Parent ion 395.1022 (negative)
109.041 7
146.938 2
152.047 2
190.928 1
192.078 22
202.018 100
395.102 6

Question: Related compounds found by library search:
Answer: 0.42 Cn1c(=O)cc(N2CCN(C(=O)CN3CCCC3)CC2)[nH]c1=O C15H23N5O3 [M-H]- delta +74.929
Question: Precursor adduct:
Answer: [M-H]-
Question: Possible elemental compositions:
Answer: C11H18ClF5N6O2 (-1.3 ppm), C19H17ClN6O2 (-1.7 ppm), C20H12N8O2 (+2.9 ppm), C22H18F2N2OS (-3.3 ppm), C16H25FO6S2 (+4.6 ppm); 94 CHNOPSFCl formulas within 5 ppm
Question: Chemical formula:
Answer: C19H17ClN6O2
Question: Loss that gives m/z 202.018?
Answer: C9H11N3O2
Question: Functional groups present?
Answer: amide, ketone, nitrile, benzene ring, pyrazole, aryl chloride
Question: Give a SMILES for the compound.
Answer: C(C(C)NC(=O)c1cc(C(C)=O)n[nH]1)n1ccc(-c2ccc(C#N)c(Cl)c2)n1
Question: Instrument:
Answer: Orbitrap ID-X
Question: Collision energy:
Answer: 30% (normalized)
